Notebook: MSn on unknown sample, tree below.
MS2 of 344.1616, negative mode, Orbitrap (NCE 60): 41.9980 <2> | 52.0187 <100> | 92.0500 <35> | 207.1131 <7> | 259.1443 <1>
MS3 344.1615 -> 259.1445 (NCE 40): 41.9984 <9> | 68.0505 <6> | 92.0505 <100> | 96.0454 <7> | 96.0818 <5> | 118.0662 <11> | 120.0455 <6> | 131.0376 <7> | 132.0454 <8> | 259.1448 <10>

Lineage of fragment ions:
C18H22N3O4- -(C3H3NO2)-> C15H19N2O2-
- Name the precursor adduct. [M-H]-
- Predicted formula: C18H23N3O4
- Best-matching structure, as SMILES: CC1(C)CC(NC(=O)C2CC(C(=O)O)=NN2c2ccccc2)CCO1
